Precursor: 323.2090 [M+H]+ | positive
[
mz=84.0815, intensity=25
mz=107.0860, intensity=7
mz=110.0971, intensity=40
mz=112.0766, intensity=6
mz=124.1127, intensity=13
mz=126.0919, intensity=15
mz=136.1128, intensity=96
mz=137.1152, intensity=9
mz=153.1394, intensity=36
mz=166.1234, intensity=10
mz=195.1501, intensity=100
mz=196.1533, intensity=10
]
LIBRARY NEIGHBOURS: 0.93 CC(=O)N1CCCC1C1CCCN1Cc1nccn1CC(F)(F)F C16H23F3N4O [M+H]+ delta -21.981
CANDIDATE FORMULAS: C14H31N2O4P (-1.3 ppm), C16H26N4O3 (+3.8 ppm), C10H27N8O2P (+7.0 ppm), C21H26N2O (-8.7 ppm); 18 CHNOPSFCl formulas within 10 ppm
FORMULA: C16H26N4O3
FRAGMENTS: 195.1501 C11H19N2O+, 136.1128 C9H14N+, 110.0971 C7H12N+
GROUPS: amide; methoxy; tertiary amine; pyrrolidine
SMILES: COCCc1noc(CN2CCCC2C2CCCN2C(C)=O)n1
INSTRUMENT: Bruker timsTOF Pro 2
COLLISION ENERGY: 40 eV
CCS: 171.6
